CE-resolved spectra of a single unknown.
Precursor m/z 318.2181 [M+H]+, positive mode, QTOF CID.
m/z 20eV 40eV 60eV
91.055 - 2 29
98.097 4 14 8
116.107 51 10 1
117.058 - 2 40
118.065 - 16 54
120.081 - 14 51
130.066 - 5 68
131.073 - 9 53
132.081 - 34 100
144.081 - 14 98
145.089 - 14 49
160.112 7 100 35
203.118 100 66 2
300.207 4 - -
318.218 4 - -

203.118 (C12H15N2O+) dominates at low energy and 132.081 (C9H10N+) at high energy.
formula	C18H27N3O2
name	3-{[1-(hydroxymethyl)cyclopropyl]methyl}-3-methyl-1-[(1-methyl-1,2,3,4-tetrahydroquinolin-4-yl)methyl]urea
smiles	CN(CC1(CO)CC1)C(=O)NCC1CCN(C)c2ccccc21
